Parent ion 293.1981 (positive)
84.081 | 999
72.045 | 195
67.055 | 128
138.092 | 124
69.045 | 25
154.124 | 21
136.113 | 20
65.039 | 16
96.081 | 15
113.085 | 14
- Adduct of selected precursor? [M+H]+
- What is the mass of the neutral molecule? 292.1899
- Which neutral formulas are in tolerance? C15H24N4O2 (+3.1 ppm), C14H28O6 (+7.6 ppm), C10H22F2N8 (-9.3 ppm); 11 CHNOPSFCl formulas within 10 ppm
- Identify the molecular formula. C15H24N4O2
- What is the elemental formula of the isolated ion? C15H25N4O2+
- Write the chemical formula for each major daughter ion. 84.081 C5H10N+, 72.045 C3H6NO+, 67.055 C5H7+
- Proposed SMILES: O=C(CCn1cccn1)NC1CCCC1N1CCC(O)C1
- Compound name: N-[(1R,2S)-2-(3-hydroxypyrrolidin-1-yl)cyclopentyl]-3-(1H-pyrazol-1-yl)propanamide
- Instrument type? Bruker timsTOF Pro 2
- Collision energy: 60 eV
